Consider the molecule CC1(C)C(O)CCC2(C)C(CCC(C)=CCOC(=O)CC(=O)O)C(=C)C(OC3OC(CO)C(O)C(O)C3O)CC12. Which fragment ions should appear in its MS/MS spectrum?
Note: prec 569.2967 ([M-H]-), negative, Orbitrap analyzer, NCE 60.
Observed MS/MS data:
mass/charge | height | ion
:-: | :-: | :-:
59.013 | 100.0 | C2H3O2-
71.013 | 13.5 | C3H3O2-
101.024 | 10.8 | C4H5O3-
85.029 | 5.8 | C4H5O2-
113.024 | 3.7 | C5H5O3-
73.029 | 3.6 | C3H5O2-
89.024 | 2.9 | C3H5O3-
